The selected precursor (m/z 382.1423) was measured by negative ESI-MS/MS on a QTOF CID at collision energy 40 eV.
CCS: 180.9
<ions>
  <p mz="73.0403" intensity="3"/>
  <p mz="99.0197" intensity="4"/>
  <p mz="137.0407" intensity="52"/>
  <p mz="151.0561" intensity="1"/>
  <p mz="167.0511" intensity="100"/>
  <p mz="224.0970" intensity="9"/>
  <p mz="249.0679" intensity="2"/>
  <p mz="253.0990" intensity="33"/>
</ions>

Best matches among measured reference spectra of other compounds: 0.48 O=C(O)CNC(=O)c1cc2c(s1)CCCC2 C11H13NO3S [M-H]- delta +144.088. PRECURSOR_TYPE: [M+HCOO]-. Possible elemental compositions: C8H22ClF2N7O3 (+0.1 ppm), C16H20FN3O4 (+0.9 ppm), C16H23N3O3S (-5.7 ppm), C14H19F4N3O2 (+8.2 ppm), C11H18F3N7O2 (-9.8 ppm); 47 CHNOPSFCl formulas within 10 ppm. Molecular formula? C16H20FN3O4. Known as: 2-[(cyclopropylcarbamoyl)amino]-N-[2-(6-fluoro-2,4-dihydro-1,3-benzodioxin-8-yl)ethyl]acetamide. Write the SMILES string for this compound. C1OCc2cc(F)cc(CCNC(=O)CNC(=O)NC3CC3)c2O1.
